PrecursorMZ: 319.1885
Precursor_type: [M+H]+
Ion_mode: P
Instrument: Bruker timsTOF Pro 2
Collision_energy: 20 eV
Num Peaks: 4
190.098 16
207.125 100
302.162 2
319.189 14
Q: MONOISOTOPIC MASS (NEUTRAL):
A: 318.1804
Q: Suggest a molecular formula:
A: C15H22N6O2
Q: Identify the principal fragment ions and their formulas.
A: 207.125 C10H15N4O+; 190.098 C10H12N3O+
Q: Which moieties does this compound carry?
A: amide, tertiary amine, piperidine, pyrazole
Q: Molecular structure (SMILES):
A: o1nc(C(C)C)nc1CN1CCCC(c2cc(C(N)=O)[nH]n2)C1
